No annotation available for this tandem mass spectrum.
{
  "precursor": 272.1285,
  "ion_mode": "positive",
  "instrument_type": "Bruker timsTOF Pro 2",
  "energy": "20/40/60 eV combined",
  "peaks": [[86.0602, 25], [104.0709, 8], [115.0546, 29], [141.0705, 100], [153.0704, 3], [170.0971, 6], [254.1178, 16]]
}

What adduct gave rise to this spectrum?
[M+H]+
What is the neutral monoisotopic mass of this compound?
271.1208
What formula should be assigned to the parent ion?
C16H18NO3+
Identify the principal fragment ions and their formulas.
254.1178 C16H16NO2+, 141.0705 C11H9+, 86.0602 C4H8NO+
m/z 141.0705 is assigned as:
C11H9+
Precursor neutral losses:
H2O (water) to 254.1178
Composition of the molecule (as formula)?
C16H17NO3
Calculate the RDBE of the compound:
9
Functional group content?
carboxylic acid, amide, benzene ring
Proposed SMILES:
CC(CNC(=O)Cc1cccc2ccccc12)C(=O)O
